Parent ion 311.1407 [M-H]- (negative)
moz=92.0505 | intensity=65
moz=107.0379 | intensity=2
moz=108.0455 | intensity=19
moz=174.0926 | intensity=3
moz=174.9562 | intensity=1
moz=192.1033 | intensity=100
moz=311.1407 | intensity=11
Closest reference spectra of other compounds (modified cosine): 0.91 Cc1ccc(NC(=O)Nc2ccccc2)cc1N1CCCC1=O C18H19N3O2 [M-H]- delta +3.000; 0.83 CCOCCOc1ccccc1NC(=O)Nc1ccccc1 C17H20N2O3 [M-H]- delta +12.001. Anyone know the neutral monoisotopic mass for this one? 312.1474. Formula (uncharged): C18H20N2O3. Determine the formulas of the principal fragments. 192.1033 C11H14NO2-; 108.0455 C6H6NO-; 92.0505 C6H6N-. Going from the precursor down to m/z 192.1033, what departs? C7H5NO. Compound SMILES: O=C(Nc1ccccc1)Nc1ccccc1OCC1CCCO1. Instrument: Orbitrap ID-X. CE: 15% (normalized).
